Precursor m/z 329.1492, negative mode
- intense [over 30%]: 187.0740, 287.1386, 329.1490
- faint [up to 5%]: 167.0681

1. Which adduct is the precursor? [M-H]-
2. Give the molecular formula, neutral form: C16H21F3N2O2
3. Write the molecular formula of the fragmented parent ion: C16H20F3N2O2-
4. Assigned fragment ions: 287.1386 C14H18F3N2O-; 187.0740 C10H10F3-
5. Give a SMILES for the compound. CC(=O)N(C)CC(=O)NCC(C)(C)c1cccc(C(F)(F)F)c1
6. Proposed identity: N-{2-methyl-2-[3-(trifluoromethyl)phenyl]propyl}-2-(N-methylacetamido)acetamide
7. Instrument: Bruker timsTOF Pro 2
8. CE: 20 eV
9. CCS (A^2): 177.2
